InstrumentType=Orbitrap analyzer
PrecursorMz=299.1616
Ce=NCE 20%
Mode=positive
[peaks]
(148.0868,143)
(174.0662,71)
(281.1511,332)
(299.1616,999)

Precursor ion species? [M+H]+. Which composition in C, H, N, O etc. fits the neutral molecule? C15H18N6O. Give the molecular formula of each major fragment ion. 281.1511 C15H17N6+, 174.0662 C9H8N3O+, 148.0868 C8H10N3+. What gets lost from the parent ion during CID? H2O (water) to 281.1511. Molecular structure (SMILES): Cc1nn(C)c2ncc(C(=O)Nc3cc(C(C)C)[nH]n3)cc12.
